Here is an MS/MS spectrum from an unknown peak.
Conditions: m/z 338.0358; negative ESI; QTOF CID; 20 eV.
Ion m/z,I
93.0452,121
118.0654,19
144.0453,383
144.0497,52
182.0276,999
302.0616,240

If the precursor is [M+Cl]-, then M = 338.0358 - 34.9694 = 303.0664 Da.
Accurate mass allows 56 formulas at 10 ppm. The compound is C14H13N3O3S (-4.5 ppm, 10 rings plus double bonds).
Reading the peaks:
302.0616 C14H12N3O3S-, loss of hydrogen chloride (ClH)
182.0276 C8H8NO2S-, loss of C6H5ClN2O
144.0453 C9H6NO-, loss of C5H7ClN2O2S
93.0452 C5H5N2-, loss of C9H8ClNO3S
Here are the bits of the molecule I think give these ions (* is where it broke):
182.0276 *NC1CS(=O)(=O)c2ccccc21
93.0452 *Nc1ccncc1
Everything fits c1cnccc1NC(=O)NC1CS(=O)(=O)c2ccccc21, a C14H13N3O3S molecule.
